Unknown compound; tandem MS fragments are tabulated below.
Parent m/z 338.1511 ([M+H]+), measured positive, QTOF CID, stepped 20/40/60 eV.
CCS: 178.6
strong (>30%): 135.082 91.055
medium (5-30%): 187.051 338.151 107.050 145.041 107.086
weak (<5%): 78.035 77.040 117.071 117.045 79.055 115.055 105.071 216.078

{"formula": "C19H19N3O3", "name": "N-[(2-ethoxyphenyl)methyl]-5-methyl-3-(pyridin-2-yl)-1,2-oxazole-4-carboxamide", "smiles": "CCOc1ccccc1CNC(=O)c1c(-c2ccccn2)noc1C"}
